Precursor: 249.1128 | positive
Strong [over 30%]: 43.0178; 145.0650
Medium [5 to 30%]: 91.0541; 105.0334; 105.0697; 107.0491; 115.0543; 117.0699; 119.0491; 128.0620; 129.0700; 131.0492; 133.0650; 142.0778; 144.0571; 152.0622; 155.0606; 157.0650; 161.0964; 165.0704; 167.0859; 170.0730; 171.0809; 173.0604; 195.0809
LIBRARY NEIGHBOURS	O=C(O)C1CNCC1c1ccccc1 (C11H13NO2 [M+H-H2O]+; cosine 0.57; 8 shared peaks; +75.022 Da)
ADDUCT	[M+H]+
FORMULA	C14H16O4
FRAGMENTS	195.0809 C14H11O+, 171.0809 C12H11O+, 157.0650 C11H9O+, 145.0650 C10H9O+, 128.0620 C10H8+, 117.0699 C9H9+, 115.0543 C9H7+, 43.0178 C2H3O+
RDBE	7
CLASS	Benzopyrans / 2-benzopyrans
SMILES	O=C1OC(CCCC(C)=O)Cc2cccc(O)c21
NAME	3-(4-Oxopentyl)-8-hydroxy-3,4-dihydro-1H-2-benzopyran-1-one
INSTRUMENT	Orbitrap ID-X
COLLISION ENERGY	NCE 60%
